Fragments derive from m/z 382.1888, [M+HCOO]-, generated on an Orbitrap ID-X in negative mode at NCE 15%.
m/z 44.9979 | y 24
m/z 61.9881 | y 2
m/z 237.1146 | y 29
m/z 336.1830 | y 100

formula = C19H23N5O
precursor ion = C20H24N5O3-
rdbe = 11
smiles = CCCCNC(=O)Cc1c(C)nc2nc(-c3ccccc3)nn2c1C
name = N-BUTYL-2-{5,7-DIMETHYL-2-PHENYL-[1,2,4]TRIAZOLO[1,5-A]PYRIMIDIN-6-YL}ACETAMIDE
